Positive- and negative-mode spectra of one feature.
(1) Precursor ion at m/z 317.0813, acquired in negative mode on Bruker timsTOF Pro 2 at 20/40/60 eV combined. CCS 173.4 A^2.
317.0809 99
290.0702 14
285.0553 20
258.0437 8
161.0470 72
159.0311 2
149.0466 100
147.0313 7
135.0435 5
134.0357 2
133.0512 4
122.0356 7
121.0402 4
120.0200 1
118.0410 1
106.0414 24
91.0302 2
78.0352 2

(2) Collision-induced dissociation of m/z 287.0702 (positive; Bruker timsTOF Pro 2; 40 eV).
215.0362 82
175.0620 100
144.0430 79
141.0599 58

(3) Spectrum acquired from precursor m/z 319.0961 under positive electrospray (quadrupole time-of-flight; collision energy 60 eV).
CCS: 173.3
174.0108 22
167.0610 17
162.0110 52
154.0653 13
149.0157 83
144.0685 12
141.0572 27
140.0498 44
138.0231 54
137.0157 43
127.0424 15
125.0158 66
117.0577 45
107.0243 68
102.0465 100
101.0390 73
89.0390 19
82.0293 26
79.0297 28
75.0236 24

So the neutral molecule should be 318.0886 from 317.0813 as [M-H]-; 318.0891 from 287.0702 as [M+H-CH3OH]+; 318.0888 from 319.0961 as [M+H]+.
FORMULA	C15H15ClN4O2
FRAGMENTS	from the [M+H]+ precursor, 149.0157 C9H6Cl+; 138.0231 C8H7Cl+; 125.0158 C7H6Cl+; 102.0465 C8H6+; 101.0390 C8H5+
SMILES	COC(CNc1ncnc2onc(C)c12)c1ccc(Cl)cc1
